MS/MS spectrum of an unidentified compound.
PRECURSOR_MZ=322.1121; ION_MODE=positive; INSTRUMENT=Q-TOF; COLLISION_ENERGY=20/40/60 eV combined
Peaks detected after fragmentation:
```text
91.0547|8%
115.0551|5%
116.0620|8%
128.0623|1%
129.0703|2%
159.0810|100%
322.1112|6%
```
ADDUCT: [M+H]+
FORMULA: C16H19NO4S
GROUPS: amide; benzene ring; furan
SMILES: Cc1cc(C)c2c(CC(=O)NC3CCS(=O)(=O)C3)coc2c1
